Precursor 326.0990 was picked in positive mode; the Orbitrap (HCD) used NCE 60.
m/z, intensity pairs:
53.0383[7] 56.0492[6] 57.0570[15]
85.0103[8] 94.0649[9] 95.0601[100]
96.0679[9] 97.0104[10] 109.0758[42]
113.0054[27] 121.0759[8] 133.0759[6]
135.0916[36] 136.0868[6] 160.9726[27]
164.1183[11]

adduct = [M+H]+
formula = C14H19N3O2S2
smiles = Cc1ccc(S(=O)(=O)N2CCCC(c3ccn(C)n3)C2)s1
